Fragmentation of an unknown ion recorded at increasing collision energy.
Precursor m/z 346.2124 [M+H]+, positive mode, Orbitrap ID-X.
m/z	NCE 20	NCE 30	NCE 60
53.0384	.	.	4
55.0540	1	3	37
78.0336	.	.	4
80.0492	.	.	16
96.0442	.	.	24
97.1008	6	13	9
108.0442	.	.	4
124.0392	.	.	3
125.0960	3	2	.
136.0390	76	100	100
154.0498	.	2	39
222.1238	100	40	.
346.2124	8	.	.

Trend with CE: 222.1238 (C11H16N3O2+) dominant early, 136.0390 (C7H6NO2+) dominant late.
Q: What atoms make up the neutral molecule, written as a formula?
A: C19H27N3O3
Q: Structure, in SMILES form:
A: COc1ncccc1C(=O)N1CCN(C(=O)CC2CCCCC2)CC1
